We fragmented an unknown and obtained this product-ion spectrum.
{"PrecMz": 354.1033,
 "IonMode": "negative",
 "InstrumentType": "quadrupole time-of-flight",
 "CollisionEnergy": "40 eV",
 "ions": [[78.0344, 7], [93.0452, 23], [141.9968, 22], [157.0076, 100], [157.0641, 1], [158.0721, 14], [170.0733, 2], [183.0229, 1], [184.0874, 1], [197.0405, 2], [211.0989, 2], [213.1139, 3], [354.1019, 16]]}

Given [M-H]-, one obtains M = 354.1033 + 1.0073 = 355.1106 Da.
Formula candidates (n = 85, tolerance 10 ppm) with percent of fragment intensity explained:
C17H17N5O2S +0.8 ppm, 100%
C15H19FN3O4P +2.4 ppm, 100%
C14H18FN5O3S -2.4 ppm, 100%
C12H18ClN9S +3.2 ppm, 100%
C14H15F2N5O4 +3.8 ppm, 100%
C12H18ClN9S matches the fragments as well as C17H17N5O2S; still, the formula is C17H17N5O2S (+0.8 ppm, RDBE 12).
Working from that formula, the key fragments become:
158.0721 C9H8N3-, loss of C8H8N2O2S
157.0076 C5H5N2O2S-, loss of C12H11N3
141.9968 C5H4NO2S-, loss of C12H12N4
93.0452 C5H5N2-, loss of C12H11N3O2S
78.0344 C5H4N-, loss of C12H12N4O2S
Give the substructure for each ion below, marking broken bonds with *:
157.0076 *NS(=O)(=O)c1cccnc1
141.9968 *S(=O)(=O)c1cccnc1
78.0344 *c1cccnc1
Match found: C17H17N5O2S / c12nnc(-c3ccccc3)n1CC(NS(=O)(=O)c1cccnc1)CC2
